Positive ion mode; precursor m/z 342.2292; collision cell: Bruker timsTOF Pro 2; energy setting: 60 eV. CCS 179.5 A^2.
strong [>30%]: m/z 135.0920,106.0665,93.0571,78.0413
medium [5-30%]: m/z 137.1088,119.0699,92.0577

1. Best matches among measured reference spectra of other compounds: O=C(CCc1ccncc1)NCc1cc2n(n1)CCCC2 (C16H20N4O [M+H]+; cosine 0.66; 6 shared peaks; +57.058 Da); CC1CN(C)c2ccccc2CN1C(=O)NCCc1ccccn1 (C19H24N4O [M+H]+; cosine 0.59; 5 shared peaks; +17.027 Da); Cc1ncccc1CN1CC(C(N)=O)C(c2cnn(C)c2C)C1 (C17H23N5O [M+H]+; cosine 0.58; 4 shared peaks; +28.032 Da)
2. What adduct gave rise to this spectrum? [M+H]+
3. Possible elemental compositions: C11H29ClFN9 (+0.2 ppm), C19H27N5O (+1.1 ppm), C18H32ClN3O (-4.3 ppm), C13H32ClN5O3 (+7.5 ppm), C12H32N5O4P (+8.0 ppm); 19 CHNOPSFCl formulas within 10 ppm
4. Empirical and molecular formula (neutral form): C19H27N5O
5. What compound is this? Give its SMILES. CC(C)NC(=O)Nc1ccc(CNC2CCCc3c2cnn3C)cc1
